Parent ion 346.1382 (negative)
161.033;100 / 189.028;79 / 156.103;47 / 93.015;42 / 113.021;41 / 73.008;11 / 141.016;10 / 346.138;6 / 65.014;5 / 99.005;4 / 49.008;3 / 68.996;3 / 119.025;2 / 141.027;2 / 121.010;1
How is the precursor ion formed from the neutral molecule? [M-H]-
Formulas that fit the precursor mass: C15H20F3N3O3 (-0.6 ppm), C18H22FN3OS (-3.7 ppm), C12H21F4N3O4 (-3.9 ppm); 31 CHNOPSFCl formulas within 5 ppm
Which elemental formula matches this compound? C15H20F3N3O3
Elemental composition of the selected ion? C15H19F3N3O3-
Assigned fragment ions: 189.028 C7H4F3N2O-, 161.033 C6H4F3N2-, 156.103 C8H14NO2-, 68.996 CF3-, 49.008 C4H-
Connectivity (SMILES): C1CC(CCC(=O)O)CN(C(=O)Cc2cc(C(F)(F)F)nn2C)C1
MS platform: Orbitrap ID-X, MSn scans merged into one pseudo-MS2
CE: NCE 20/30/40/60 merged
